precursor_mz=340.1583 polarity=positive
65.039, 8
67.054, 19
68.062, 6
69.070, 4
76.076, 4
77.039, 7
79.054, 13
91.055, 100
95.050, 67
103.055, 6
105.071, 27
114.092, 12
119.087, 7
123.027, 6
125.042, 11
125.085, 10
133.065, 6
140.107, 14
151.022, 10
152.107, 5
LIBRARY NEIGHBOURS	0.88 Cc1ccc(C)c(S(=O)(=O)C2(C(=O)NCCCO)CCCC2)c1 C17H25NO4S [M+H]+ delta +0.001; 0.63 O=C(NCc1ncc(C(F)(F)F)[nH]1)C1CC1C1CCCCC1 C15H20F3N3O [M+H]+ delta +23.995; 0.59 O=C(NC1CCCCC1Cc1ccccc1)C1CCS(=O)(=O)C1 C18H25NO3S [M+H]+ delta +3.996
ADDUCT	[M+H]+
NEUTRAL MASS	339.1504
FORMULA	C17H25NO4S
DIAGNOSTIC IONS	77.039 = phenyl
RDBE	6
SMILES	Cc1ccc(C)c(S(=O)(=O)C2(C(=O)NC(C)CO)CCCC2)c1
INSTRUMENT	Bruker timsTOF Pro 2
COLLISION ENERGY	60 eV
CCS	176.3
